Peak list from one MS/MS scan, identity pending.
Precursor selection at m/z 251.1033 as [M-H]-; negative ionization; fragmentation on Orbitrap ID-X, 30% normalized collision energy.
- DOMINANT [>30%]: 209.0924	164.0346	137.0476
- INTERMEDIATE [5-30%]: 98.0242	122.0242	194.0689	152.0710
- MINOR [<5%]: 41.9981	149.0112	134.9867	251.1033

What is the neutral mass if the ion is [M-H]-? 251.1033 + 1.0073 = 252.1106 Da.
Candidates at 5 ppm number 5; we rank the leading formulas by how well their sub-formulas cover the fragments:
C12H16N2O4 -1.7 ppm, 98%
C10H18F2N2OS -0.8 ppm, 65%
C7H17ClN6O2 +1.7 ppm, 53%
C12H22ClFS -3.6 ppm, 0%
C13H17FN2S +3.7 ppm, 0%
For C12H16N2O4, m/z 137.0476 corresponds to C7H7NO2-; C10H18F2N2OS offers no such fragment.
The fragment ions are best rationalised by C12H16N2O4 (delta -1.7 ppm, RDBE 6).
My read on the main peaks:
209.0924 C10H13N2O3-, loss of ketene (C2H2O)
194.0689 C9H10N2O3-, loss of C3H5O
164.0346 C8H6NO3-, loss of C4H9NO
152.0710 C8H10NO2-, loss of C4H5NO2
137.0476 C7H7NO2-, loss of C5H8NO2
98.0242 C4H4NO2-, loss of C8H11NO2
41.9981 CNO-, loss of C11H15NO3; cyanate
Annotated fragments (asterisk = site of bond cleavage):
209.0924 *NCC(=O)Nc1cc(OC)ccc1OC
152.0710 *Nc1cc(OC)ccc1OC
98.0242 *C(=O)CNC(C)=O
Verdict: COc1ccc(OC)c(NC(=O)CNC(C)=O)c1 (formula C12H16N2O4).
